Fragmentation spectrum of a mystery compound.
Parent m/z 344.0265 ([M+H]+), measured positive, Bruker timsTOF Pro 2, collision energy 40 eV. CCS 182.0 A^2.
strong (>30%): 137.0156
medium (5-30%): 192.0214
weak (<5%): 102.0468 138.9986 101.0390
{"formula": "C16H10ClN3O2S", "smiles": "c1cc(Cl)ccc1-c1cnc(Cn2cnc3ccsc3c2=O)o1", "name": "3-{[5-(4-chlorophenyl)-1,3-oxazol-2-yl]methyl}-3H,4H-thieno[3,2-d]pyrimidin-4-one"}
